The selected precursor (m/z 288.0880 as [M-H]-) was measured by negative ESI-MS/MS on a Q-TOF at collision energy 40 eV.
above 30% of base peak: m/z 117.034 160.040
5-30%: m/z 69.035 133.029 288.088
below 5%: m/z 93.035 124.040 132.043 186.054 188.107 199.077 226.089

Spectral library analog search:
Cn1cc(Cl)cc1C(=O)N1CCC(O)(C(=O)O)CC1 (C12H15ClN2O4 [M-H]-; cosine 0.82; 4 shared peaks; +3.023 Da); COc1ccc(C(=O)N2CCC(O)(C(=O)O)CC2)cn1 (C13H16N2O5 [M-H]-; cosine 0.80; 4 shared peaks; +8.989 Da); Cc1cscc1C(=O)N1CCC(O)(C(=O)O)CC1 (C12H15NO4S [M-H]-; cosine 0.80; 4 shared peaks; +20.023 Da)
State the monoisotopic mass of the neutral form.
289.0950
Which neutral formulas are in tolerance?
C6H17F2N7S2 (-0.7 ppm), C15H15NO5 (+0.9 ppm), C9H21Cl2N3O3 (-2.5 ppm), C16H16FNOS (+5.6 ppm); 33 CHNOPSFCl formulas within 10 ppm
Composition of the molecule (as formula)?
C15H15NO5
Assign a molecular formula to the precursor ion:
C15H14NO5-
State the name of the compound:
1-(1-benzofuran-3-carbonyl)-4-hydroxypiperidine-4-carboxylic acid
Suggested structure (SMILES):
C1CN(C(=O)c2coc3ccccc23)CCC1(O)C(=O)O
